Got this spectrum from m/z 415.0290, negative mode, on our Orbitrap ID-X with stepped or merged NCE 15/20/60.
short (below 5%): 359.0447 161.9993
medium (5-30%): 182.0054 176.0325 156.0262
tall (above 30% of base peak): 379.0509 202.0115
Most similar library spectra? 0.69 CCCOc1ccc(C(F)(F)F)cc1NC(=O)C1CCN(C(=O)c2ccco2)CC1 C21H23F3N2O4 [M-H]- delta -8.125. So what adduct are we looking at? [M+Cl]-. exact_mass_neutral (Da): 380.0596. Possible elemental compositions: C15H10F6N2O3 (+0.1 ppm), C15H11ClF2N6O2 (-1.1 ppm), C26H8N2O2 (+2.7 ppm), C10H14ClF5N6S (-3.5 ppm), C8H16ClF3N8S2 (+4.2 ppm); 98 CHNOPSFCl formulas within 5 ppm. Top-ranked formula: C15H10F6N2O3. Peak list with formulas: 379.0509 C15H9F6N2O3-, 176.0325 C7H5F3NO-, 156.0262 C7H4F2NO-. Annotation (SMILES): O=C(Nc1cc(C(F)(F)F)ccc1O)Nc1cc(C(F)(F)F)ccc1O.
